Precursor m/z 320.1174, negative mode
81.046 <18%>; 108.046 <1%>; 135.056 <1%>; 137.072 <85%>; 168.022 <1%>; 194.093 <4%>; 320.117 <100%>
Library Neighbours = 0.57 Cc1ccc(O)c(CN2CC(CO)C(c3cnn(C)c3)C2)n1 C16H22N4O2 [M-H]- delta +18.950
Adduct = [M-H]-
Formula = C16H20ClN3O2
Fragments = 194.093 C9H12N3O2-; 137.072 C7H9N2O-; 81.046 C4H5N2-
Groups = amide; alcohol; benzene ring; pyrazole; aryl chloride
Smiles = Cc1ccc(C(=O)NCC(CO)Cc2cnn(C)c2)c(Cl)c1
Instrument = Bruker timsTOF Pro 2
Collision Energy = 20/40/60 eV combined
Ccs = 179.7
